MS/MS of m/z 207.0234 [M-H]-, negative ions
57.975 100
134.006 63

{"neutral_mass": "208.0306", "candidate_formulas": "C9H8N2O2S (+0.1 ppm), C8H10ClFO3 (+2.0 ppm), C9H5F5 (-2.2 ppm); 5 CHNOPSFCl formulas within 5 ppm", "formula": "C9H8N2O2S", "fragments": "134.006 C7H4NS-", "rdbe": "7", "groups": "carboxylic acid, benzene ring, thiazole", "smiles": "O=C(O)CNc1nc2ccccc2s1", "instrument": "Orbitrap ID-X", "collision_energy": "60% (normalized)"}
